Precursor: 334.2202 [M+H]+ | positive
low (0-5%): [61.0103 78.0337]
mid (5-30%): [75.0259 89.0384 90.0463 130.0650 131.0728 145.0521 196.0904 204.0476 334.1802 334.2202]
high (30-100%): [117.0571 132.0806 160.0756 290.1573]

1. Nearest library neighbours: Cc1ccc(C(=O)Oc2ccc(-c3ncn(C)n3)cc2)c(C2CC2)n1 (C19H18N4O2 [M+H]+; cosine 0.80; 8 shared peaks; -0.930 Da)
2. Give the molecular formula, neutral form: C19H31NO2Si
3. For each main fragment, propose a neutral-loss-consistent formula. 160.0756 C10H10NO+; 132.0806 C9H10N+; 117.0571 C8H7N+
4. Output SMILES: CC(C)[Si](OC1CCCC(=O)c2cccnc21)(C(C)C)C(C)C
5. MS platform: Orbitrap ID-X, MSn scans merged into one pseudo-MS2
6. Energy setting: merged NCE 20/30/40/60
